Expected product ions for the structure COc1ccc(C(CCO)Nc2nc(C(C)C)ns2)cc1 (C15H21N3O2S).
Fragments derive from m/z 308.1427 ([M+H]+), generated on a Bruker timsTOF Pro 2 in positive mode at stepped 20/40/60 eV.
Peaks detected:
m/e = 121.0658 165.0921 135.0814 105.0707 144.0599 91.0548 120.0578 77.0391 147.0815 103.0550 79.0549 78.0464
Intensity = 100 74 46 11 8 7 7 7 6 5 4 3
label = [C8H9O+] [C10H13O2+] [C9H11O+] [C8H9+] [C5H10N3S+] [C7H7+] - [C6H5+] [C10H11O+] [C8H7+] [C6H7+] [C6H6+]
Collision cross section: 171.0
